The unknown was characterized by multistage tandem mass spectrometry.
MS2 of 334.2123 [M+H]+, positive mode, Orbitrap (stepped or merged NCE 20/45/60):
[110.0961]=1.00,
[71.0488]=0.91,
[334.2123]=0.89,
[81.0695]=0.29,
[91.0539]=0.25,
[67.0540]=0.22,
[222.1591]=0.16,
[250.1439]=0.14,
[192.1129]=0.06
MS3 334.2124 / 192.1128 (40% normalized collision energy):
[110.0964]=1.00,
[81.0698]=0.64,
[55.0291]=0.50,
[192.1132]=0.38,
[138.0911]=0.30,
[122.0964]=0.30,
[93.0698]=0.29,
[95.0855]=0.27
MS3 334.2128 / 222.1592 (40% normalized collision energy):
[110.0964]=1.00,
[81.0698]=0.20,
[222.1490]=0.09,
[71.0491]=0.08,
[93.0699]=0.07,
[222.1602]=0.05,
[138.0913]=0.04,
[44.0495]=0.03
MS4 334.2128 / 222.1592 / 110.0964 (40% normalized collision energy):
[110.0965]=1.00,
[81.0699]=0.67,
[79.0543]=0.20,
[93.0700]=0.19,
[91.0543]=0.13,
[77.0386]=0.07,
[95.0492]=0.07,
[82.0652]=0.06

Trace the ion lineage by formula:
C18H28N3O3+, minus C8H14O2 gives C10H14N3O+
C18H28N3O3+, minus C6H8O2 gives C12H20N3O+, minus C5H8N2O gives C7H12N+
Formula: C18H27N3O3
Smiles: CC(C)c1noc(C23CCCC2CN(CC2(CC(=O)O)CC2)C3)n1
